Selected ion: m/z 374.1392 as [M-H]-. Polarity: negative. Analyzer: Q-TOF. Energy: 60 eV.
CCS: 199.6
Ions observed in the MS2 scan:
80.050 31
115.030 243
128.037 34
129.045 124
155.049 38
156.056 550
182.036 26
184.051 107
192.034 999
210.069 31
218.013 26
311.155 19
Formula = C18H22ClN5O2
Groups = amide; urea; benzene ring; piperidine; imidazole; aryl chloride
Smiles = c1(-n2ccnc2)ccc(NC(=O)C2CCN(C(=O)N(C)C)CC2)cc1Cl
Name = N4-[3-chloro-4-(1H-imidazol-1-yl)phenyl]-N1,N1-dimethylpiperidine-1,4-dicarboxamide
